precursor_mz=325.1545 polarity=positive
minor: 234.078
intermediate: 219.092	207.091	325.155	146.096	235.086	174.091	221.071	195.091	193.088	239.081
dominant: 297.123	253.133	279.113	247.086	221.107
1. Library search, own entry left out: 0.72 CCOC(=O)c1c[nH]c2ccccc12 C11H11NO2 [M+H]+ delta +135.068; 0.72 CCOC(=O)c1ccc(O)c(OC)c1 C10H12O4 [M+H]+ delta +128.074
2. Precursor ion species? [M+H]+
3. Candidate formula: C19H20N2O3
4. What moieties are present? ester, methoxy, benzene ring, pyridine
5. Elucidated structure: CCOC(=O)c1cnc2c(ccc3ccccc32)c1NCCOC
6. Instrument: Orbitrap ID-X
7. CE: 45% (normalized)
